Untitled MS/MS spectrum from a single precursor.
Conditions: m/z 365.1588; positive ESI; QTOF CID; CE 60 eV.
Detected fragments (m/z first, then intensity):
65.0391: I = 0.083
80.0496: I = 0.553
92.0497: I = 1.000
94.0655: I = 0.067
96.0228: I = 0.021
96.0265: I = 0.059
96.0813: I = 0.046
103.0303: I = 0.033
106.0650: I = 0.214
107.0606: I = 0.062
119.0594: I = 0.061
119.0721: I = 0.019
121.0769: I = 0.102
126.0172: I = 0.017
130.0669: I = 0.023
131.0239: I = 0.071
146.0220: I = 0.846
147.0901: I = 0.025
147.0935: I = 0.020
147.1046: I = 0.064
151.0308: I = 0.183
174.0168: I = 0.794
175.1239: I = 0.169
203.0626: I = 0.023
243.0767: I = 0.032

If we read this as [M+H]+, the neutral should be 365.1588 - 1.0073 = 364.1515 Da.
Taking C18H19F3N4O from the 82 candidates at 10 ppm (+1.2 ppm error, RDBE 10).
The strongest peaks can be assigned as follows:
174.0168 C7H3F3NO+, loss of C11H17N3
151.0308 C7H4FN2O+, loss of C11H16F2N2
146.0220 C6H3F3N+, loss of C12H17N3O
106.0650 C7H8N+, loss of C11H12F3N3O
92.0497 C6H6N+, loss of C12H14F3N3O
80.0496 C5H6N+, loss of C13H14F3N3O
65.0391 C5H5+, loss of C13H15F3N4O
Structural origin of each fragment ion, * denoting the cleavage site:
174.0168 *C(=O)c1cccnc1C(F)(F)F
146.0220 *c1cccnc1C(F)(F)F
92.0497 *Cc1ccncc1
80.0496 *c1ccncc1
The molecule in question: N-{1-[(pyridin-4-yl)methyl]piperidin-4-yl}-2-(trifluoromethyl)pyridine-3-carboxamide (C18H19F3N4O), SMILES O=C(NC1CCN(Cc2ccncc2)CC1)c1cccnc1C(F)(F)F.
